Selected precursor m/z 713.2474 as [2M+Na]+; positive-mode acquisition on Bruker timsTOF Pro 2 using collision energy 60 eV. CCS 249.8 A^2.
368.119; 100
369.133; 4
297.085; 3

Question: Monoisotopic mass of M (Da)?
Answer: 345.1289
Question: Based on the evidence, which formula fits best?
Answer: C18H17F2N3O2
Question: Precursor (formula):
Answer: C36H34F4N6NaO4+
